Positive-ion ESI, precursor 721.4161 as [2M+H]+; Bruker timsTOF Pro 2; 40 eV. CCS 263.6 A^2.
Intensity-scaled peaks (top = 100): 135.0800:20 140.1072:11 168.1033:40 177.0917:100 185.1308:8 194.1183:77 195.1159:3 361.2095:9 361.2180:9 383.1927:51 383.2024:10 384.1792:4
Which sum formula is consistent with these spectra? C20H28N2O4. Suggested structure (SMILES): COC(=O)CC(NC(=O)C(C)NC(=O)C1CCCC1)c1ccc(C)cc1. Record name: methyl 3-[2-(cyclopentylformamido)propanamido]-3-(4-methylphenyl)propanoate.
